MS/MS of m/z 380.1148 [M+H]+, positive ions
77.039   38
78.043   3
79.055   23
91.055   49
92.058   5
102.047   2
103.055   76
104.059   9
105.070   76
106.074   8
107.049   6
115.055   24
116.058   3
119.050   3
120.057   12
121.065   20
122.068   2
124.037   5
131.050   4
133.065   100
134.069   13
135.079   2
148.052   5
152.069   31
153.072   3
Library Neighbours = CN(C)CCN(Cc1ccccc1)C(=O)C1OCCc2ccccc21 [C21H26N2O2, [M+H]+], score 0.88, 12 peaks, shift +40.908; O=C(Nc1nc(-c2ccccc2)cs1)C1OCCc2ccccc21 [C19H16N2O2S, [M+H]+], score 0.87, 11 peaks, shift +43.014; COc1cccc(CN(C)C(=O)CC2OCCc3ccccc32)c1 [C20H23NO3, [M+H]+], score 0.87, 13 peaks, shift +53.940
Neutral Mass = 379.1065
Candidate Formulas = C16H20F3NO4S (+2.7 ppm), C14H23ClF4NO2P (-4.2 ppm), C16H17F4NO5 (+8.5 ppm); 125 CHNOPSFCl formulas within 10 ppm
Formula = C16H20F3NO4S
Smiles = COC(=O)CCc1ccc(S(=O)(=O)N2CCCC(C(F)(F)F)C2)cc1
Name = methyl 3-(4-{[3-(trifluoromethyl)piperidin-1-yl]sulfonyl}phenyl)propanoate
Instrument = Bruker timsTOF Pro 2
Collision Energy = 60 eV
Ccs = 178.0
